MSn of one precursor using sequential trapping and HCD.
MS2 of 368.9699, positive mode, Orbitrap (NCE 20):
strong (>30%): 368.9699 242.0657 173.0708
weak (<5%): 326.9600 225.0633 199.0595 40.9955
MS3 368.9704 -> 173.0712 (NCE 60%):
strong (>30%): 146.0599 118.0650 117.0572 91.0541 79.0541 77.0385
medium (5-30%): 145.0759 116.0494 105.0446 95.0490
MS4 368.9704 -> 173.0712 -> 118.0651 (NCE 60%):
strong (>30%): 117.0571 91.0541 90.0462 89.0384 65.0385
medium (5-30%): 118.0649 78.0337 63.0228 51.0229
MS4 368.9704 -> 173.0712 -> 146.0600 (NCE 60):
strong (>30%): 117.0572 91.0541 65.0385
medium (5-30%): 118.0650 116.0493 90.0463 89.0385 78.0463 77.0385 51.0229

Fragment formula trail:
C11H9F3IN2O+ -(CF3I)-> C10H9N2O+ -(C2HNO)-> C8H8N+
C11H9F3IN2O+ -(CF3I)-> C10H9N2O+ -(CHN)-> C9H8NO+
Adduct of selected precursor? [M+H]+. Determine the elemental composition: C11H8F3IN2O. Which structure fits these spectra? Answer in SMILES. Cc1cc(I)ccc1-n1[nH]c(C(F)(F)F)cc1=O.
